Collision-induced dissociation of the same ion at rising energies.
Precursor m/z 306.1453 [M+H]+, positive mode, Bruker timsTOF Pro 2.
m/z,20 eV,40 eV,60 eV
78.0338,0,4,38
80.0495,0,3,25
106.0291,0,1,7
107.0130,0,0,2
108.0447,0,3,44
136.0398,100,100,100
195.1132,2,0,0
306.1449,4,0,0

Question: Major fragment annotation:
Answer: 136.0398 C7H6NO2+; 108.0447 C6H6NO+; 80.0495 C5H6N+; 78.0338 C5H4N+
Question: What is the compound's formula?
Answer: C15H19N3O4
Question: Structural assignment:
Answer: CCCN(C(=O)c1cccn(C)c1=O)C1CC(=O)N(C)C1=O
